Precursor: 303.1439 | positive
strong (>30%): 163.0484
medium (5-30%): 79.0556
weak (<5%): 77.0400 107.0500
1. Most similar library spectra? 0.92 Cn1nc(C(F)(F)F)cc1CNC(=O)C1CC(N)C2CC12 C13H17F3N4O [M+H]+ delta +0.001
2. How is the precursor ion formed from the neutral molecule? [M+H]+
3. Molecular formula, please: C13H17F3N4O
4. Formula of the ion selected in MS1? C13H18F3N4O+
5. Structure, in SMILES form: Cn1nc(CNC(=O)C2CC(N)C3CC23)cc1C(F)(F)F
6. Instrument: Bruker timsTOF Pro 2
7. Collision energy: 40 eV
8. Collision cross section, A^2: 173.9
